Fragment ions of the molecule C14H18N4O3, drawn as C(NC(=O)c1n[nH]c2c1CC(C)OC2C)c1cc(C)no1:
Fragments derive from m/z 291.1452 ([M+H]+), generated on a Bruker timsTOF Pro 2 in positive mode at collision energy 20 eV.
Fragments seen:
135.0558/3  161.0717/8  179.0823/100  273.1342/6  291.1454/7
CCS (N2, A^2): 169.8
